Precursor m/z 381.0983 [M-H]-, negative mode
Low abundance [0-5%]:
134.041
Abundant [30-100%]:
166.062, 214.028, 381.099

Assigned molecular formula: C17H14F4N4O2
Key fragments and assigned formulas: 214.028 C10H4F4N-, 166.062 C7H8N3O2-
Functional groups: amide; benzene ring; indole; imidazole; trifluoromethyl; aryl fluoride
Deduced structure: O=C(NC(c1c[nH]c2cccc(F)c12)C(F)(F)F)c1cn2c(n1)COCC2
Which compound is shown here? N-[2,2,2-trifluoro-1-(4-fluoro-1H-indol-3-yl)ethyl]-5H,6H,8H-imidazo[2,1-c][1,4]oxazine-2-carboxamide
Instrument: Bruker timsTOF Pro 2
CE: 20 eV
Collision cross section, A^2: 187.4
